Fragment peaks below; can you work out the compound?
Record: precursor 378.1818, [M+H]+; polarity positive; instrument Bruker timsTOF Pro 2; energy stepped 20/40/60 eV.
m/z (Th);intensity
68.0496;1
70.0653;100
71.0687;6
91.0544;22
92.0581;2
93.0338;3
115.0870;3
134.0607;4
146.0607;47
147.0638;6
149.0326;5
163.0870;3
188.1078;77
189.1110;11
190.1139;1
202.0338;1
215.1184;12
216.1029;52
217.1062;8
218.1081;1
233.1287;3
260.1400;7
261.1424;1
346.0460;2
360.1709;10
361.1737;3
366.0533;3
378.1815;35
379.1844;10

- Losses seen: H2O (water) to 360.1709
- What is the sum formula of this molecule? C22H23N3O3
- What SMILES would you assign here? O=C(NCCc1nc2ccccc2o1)C1CCCN1C(=O)Cc1ccccc1
